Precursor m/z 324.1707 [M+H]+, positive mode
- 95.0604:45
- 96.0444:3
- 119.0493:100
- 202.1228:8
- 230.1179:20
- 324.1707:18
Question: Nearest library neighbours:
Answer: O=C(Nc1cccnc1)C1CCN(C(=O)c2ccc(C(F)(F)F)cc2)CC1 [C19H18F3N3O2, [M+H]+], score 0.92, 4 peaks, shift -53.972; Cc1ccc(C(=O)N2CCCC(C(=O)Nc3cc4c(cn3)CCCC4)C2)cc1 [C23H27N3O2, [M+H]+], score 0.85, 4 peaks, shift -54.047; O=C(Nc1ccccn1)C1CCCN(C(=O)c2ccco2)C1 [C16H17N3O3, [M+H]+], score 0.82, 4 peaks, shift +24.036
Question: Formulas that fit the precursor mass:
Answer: C19H21N3O2 (+0.1 ppm), C9H19F2N9O2 (+1.4 ppm), C12H18FN9O (+4.9 ppm), C17H26NO3P (-5.0 ppm); 15 CHNOPSFCl formulas within 5 ppm
Question: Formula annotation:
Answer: C19H21N3O2
Question: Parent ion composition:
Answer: C19H22N3O2+
Question: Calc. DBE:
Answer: 11
Question: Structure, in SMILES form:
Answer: C(=O)(c1ccc(C)cc1)N1CCCC(C(=O)Nc2ccncc2)C1
Question: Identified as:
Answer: 1-(4-methylbenzoyl)-N-(pyridin-4-yl)piperidine-3-carboxamide
Question: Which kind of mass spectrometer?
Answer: Orbitrap ID-X
Question: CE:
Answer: 30% (normalized)
